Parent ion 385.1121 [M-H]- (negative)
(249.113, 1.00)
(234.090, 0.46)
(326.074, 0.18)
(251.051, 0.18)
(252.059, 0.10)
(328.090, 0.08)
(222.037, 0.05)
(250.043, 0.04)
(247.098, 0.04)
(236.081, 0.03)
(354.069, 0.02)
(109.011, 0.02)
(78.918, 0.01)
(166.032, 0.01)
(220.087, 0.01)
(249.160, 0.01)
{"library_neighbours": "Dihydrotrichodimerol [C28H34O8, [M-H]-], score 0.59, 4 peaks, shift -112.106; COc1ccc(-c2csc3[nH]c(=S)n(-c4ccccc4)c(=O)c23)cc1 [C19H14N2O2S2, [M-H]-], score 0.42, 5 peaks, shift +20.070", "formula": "C22H18N4OS", "rdbe": "16", "name": "Axitinib", "smiles": "CNC(=O)c1ccccc1Sc1ccc2c(C=Cc3ccccn3)n[nH]c2c1", "instrument": "Orbitrap ID-X", "collision_energy": "NCE 45"}
